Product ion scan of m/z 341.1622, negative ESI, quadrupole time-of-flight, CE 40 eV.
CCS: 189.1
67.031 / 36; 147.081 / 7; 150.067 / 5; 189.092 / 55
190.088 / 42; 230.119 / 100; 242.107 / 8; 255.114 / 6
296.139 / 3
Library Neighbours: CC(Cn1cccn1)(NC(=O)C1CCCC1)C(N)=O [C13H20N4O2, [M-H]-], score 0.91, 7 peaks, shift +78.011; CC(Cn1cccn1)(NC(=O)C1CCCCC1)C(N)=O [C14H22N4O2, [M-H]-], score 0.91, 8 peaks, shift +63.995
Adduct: [M-H]-
Neutral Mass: 342.1692
Formula: C18H22N4O3
Fragments: 255.114 C15H15N2O2-, 242.107 C14H14N2O2-, 230.119 C14H16NO2-, 190.088 C11H12NO2-, 150.067 C7H8N3O-, 147.081 C10H11O-, 67.031 C3H3N2-
Smiles: C(=O)(NC(C)(Cn1cccn1)C(N)=O)c1ccc2c(c1)CC(C)(C)O2
